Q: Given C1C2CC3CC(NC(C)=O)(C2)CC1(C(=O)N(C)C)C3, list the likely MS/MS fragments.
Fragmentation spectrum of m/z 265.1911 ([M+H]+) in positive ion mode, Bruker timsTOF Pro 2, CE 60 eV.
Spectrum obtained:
105.0704	999
91.0549	878
77.0394	828
105.0342	804
94.0661	747	C6H8N+
72.0450	640	C3H6NO+
133.1017	408	C10H13+
93.0704	384
150.0919	382	C9H12NO+
79.0547	224
128.0624	198
122.0968	197	C8H12N+
Ion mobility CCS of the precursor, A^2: 159.2
